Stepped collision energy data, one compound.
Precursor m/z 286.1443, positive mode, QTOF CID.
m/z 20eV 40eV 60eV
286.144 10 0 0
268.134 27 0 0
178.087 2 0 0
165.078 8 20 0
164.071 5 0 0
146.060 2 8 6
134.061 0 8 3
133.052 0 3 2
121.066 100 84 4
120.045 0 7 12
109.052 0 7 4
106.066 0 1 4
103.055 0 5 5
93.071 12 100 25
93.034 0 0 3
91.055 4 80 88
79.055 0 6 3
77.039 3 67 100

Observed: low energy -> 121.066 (C8H9O+) base peak; high energy -> 77.039 (C6H5+) base peak.
adduct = [M+H]+
fragments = 268.134 C17H18NO2+, 165.078 C9H11NO2+, 121.066 C8H9O+, 120.045 C7H6NO+, 93.071 C7H9+, 91.055 C7H7+, 77.039 C6H5+
formula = C17H19NO3
smiles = OCc1ccc(CN2CC(CO)Oc3ccccc32)cc1
